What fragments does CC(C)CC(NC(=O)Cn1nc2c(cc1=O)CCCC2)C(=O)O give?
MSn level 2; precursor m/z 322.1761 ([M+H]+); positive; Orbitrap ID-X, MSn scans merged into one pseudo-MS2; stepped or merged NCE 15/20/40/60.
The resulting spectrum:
77.0385 41
79.0541 98
80.0494 35
91.0541 56
94.0650 27
95.0490 20
106.0650 121
107.0729 52
108.0807 21
118.0650 26
120.0444 39
120.0569 24
134.0600 112
135.0678 101
135.0915 187
163.0865 999
181.0969 25
191.0814 960
322.1760 39
